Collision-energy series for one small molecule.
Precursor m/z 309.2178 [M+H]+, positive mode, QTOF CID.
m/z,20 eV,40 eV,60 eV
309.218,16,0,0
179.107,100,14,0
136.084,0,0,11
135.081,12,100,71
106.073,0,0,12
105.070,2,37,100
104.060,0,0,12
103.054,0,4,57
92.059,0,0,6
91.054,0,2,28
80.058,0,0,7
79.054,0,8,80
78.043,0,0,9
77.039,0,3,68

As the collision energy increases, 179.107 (C11H15O2+) gives way to 105.070 (C8H9+) as the dominant ion.
Fragment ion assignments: 179.107 C11H15O2+, 135.081 C9H11O+, 105.070 C8H9+, 103.054 C8H7+, 91.054 C7H7+, 79.054 C6H7+, 77.039 C6H5+
Candidate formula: C17H28N2O3
Name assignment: (3R,5S)-5-[({[3-(ethoxymethyl)-4-methoxyphenyl]methyl}(methyl)amino)methyl]pyrrolidin-3-ol
Q: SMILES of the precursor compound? CCOCc1cc(CN(C)CC2CC(O)CN2)ccc1OC
